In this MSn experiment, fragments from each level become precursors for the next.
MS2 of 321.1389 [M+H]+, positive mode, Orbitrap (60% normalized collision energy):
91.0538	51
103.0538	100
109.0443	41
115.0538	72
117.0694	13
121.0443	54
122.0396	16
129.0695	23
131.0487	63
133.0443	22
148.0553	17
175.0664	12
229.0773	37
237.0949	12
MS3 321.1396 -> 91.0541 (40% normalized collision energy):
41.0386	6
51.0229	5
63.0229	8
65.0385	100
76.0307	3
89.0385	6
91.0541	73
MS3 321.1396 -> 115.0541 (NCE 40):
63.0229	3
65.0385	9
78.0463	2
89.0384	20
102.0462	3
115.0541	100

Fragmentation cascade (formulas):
C20H18FN2O+ -(C13H11FN2O)-> C7H7+
C20H18FN2O+ -(C11H11FN2O)-> C9H7+
formula: C20H17FN2O
name: 5-(4-fluorophenyl)-3-methyl-7-phenyl-7,8-dihydro-6H-isoxazolo[4,5-b]azepine
smiles: Cc1noc2c1N=C(c1ccc(F)cc1)CC(c1ccccc1)C2
